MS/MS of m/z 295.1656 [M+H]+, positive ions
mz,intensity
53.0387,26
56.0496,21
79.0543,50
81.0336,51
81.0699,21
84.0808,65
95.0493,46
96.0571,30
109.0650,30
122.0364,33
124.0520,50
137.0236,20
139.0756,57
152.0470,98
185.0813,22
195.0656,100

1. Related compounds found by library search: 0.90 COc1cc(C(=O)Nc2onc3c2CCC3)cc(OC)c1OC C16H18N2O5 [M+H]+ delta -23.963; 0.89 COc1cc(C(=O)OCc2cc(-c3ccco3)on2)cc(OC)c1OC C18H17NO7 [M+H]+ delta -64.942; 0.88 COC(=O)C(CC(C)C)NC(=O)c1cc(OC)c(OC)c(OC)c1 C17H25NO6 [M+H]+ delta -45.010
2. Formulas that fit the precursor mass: C15H28ClFS (-0.4 ppm), C15H22N2O4 (+1.2 ppm), C13H24F2N2OS (+2.0 ppm), C18H21F3 (-4.1 ppm), C9H23N6O3P (+4.8 ppm); 12 CHNOPSFCl formulas within 5 ppm
3. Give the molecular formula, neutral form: C15H22N2O4
4. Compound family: Phenol ethers / Anisoles
5. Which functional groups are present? amide; methoxy; secondary amine; benzene ring; piperidine
6. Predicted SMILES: N(C(=O)c1cc(OC)c(OC)c(OC)c1)C1CCCNC1
7. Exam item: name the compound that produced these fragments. troxipide
8. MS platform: Orbitrap ID-X
9. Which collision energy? NCE 60%
